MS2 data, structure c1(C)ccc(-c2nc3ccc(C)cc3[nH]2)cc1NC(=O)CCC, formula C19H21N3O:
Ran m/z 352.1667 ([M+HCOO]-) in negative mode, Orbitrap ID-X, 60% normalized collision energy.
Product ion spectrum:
abundant, above 30% of base peak:
236.118 [C15H14N3-]
less abundant, 5-30%:
221.095, 306.160 [C19H20N3O-]
low abundance, below 5%:
44.998, 209.108 [C14H13N2-], 235.111, 262.098 [C16H12N3O-]
